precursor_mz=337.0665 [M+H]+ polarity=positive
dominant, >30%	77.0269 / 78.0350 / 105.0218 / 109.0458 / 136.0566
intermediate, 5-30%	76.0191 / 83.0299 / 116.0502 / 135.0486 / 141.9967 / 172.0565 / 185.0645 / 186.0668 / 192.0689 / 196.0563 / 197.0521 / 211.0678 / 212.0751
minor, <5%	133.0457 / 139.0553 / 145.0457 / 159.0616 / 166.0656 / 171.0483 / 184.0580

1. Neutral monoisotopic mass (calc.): 336.0580
2. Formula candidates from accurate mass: C15H19ClF2S2 (+2.2 ppm), C15H13FN2O4S (+3.6 ppm), C12H18Cl2N4OS (+4.1 ppm), C11H15F2N4O2PS (-8.7 ppm); 116 CHNOPSFCl formulas within 10 ppm
3. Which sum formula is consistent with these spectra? C15H13FN2O4S
4. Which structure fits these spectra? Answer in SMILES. COC(=O)c1ccc(S(=O)(=O)N2CCc3c(F)cccc32)cn1
5. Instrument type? Bruker timsTOF Pro 2
6. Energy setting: 60 eV
